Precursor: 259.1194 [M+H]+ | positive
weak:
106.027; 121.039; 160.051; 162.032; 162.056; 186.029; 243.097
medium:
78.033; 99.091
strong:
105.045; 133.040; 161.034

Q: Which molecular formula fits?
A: C13H14N4O2
Q: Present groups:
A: benzene ring; imidazole
Q: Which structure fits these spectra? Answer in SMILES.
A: CC(C)Cc1noc(-c2cccc3[nH]c(=O)[nH]c23)n1
Q: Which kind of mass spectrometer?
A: Bruker timsTOF Pro 2
Q: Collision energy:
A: 40 eV
Q: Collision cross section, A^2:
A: 157.2
